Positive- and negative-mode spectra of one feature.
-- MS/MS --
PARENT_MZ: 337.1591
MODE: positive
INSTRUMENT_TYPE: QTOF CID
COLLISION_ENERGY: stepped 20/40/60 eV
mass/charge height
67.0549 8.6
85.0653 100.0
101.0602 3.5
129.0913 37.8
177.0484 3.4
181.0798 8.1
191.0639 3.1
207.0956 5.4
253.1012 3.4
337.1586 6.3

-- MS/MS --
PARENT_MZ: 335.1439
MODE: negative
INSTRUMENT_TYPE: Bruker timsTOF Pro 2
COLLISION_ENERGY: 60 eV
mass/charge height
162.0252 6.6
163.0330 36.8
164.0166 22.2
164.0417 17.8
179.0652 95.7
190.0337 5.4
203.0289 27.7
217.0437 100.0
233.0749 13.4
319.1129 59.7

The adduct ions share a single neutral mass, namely 336.1518 from 337.1591 as [M+H]+, 336.1512 from 335.1439 as [M-H]-.
Proposed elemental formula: C17H24N2O3S. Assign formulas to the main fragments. from the [M-H]- precursor, 319.1129 C16H19N2O3S-; 217.0437 C11H9N2OS-; 203.0289 C10H7N2OS-; 179.0652 C9H11N2S-; 163.0330 C8H7N2S-. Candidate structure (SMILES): CC(OCC1CCCO1)C(=O)Nc1cc(C(C)(C)C)sc1C#N.
